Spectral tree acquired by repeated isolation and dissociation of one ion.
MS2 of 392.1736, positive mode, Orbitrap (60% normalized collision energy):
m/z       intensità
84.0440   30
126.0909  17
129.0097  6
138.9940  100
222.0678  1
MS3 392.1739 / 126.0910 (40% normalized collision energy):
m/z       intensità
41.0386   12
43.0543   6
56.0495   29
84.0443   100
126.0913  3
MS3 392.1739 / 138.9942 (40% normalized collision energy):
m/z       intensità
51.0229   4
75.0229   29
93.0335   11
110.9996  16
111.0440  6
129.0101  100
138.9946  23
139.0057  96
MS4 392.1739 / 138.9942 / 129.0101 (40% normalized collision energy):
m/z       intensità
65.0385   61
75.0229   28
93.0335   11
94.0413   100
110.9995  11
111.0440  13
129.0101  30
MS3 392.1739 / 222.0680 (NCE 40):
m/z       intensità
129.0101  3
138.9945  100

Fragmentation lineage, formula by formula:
C20H27ClN3O3+, minus C13H15ClN2O2 gives C7H12NO+
C20H27ClN3O3+, minus C13H23N3O2 gives C7H4ClO+
C20H27ClN3O3+, minus C8H14N2O2 gives C12H13ClNO+
{"adduct": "[M+H]+", "formula": "C20H26ClN3O3", "smiles": "CC(C)N1CC(NC(=O)C2CCCN(C(=O)c3ccc(Cl)cc3)C2)CC1=O"}
